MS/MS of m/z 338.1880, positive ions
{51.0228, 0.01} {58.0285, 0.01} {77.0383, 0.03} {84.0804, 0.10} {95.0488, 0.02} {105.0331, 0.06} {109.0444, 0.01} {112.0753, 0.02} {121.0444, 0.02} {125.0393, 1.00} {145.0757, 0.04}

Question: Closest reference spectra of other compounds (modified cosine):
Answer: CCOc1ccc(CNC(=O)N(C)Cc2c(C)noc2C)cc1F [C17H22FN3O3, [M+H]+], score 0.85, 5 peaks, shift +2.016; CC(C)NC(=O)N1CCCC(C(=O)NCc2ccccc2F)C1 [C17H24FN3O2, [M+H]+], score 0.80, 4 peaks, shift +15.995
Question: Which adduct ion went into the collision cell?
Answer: [M+H]+
Question: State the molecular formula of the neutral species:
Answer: C17H24FN3O3
Question: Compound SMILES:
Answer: CCOc1ccc(CNC(=O)N2CCCC(C(=O)NC)C2)cc1F
Question: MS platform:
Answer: Orbitrap ID-X
Question: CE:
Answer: 60% (normalized)
